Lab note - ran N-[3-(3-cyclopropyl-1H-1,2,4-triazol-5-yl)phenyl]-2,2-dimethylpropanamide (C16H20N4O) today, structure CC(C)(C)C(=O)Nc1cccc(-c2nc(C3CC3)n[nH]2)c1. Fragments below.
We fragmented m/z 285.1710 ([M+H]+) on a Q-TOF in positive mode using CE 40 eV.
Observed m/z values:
>30%: m/z 201.114 [C11H13N4+] 285.172 [C16H21N4O+]
5-30%: m/z 119.061 134.072 184.088 [C11H10N3+] 200.106 269.141 [C15H17N4O+]
<5%: m/z 83.061 92.050 [C6H6N+] 107.061 145.077 173.095 202.098 211.099 [C12H11N4+]
